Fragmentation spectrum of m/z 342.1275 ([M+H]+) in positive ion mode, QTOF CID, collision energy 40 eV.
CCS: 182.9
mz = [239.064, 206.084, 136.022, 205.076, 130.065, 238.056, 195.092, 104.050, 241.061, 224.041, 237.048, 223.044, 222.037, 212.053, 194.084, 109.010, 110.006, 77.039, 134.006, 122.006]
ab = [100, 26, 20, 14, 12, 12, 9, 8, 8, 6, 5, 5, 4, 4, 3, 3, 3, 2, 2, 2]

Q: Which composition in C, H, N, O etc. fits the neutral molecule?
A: C18H19N3O2S
Q: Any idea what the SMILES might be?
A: c1ccsc1-c1nn(-c2ccccc2)cc1CN1CC(O)C(O)C1
